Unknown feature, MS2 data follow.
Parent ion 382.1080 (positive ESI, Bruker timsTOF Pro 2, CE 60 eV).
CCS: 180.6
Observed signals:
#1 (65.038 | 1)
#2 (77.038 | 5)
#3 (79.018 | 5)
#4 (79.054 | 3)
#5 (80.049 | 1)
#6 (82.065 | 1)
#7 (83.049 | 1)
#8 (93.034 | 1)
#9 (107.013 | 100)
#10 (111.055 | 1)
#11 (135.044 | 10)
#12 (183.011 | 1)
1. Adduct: [M+H]+
2. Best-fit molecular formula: C16H19N3O6S
3. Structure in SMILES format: Cc1noc(C2CCC(CNS(=O)(=O)c3cccc4c3OCCO4)O2)n1
